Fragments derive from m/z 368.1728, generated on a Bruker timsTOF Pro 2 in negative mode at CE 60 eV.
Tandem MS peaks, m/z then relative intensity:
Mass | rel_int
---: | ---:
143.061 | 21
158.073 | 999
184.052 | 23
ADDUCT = [M-H]-
FORMULA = C19H23N5O3
SMILES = Cc1noc(COCC(=O)Nc2cc(-c3ccccc3)nn2C(C)(C)C)n1
